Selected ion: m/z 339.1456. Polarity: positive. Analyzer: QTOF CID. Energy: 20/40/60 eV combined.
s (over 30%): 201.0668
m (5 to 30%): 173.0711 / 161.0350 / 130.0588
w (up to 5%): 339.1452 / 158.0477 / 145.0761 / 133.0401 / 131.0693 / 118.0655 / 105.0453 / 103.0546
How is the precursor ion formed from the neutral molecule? [M+H]+
Formula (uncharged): C18H18N4O3
Main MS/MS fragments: 201.0668 C11H9N2O2+, 173.0711 C10H9N2O+, 161.0350 C8H5N2O2+, 133.0401 C7H5N2O+
What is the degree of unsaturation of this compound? 12
SMILES: CN(Cc1cccc(=O)[nH]1)C(=O)c1ccc2c(c1)[nH]c(=O)n2C1CC1
